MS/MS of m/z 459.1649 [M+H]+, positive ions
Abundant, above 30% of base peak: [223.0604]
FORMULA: C24H26O9
CLASS: Benzene and substituted derivatives / Benzophenones
GROUPS: ester, ketone, phenol, methoxy, benzene ring
SMILES: COC(=O)c1cc(OC)cc(OC)c1C(=O)c1c(OC)cc2c(c1O)C1CCCC(C)(O2)O1
INSTRUMENT: Orbitrap ID-X
COLLISION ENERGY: 20% (normalized)
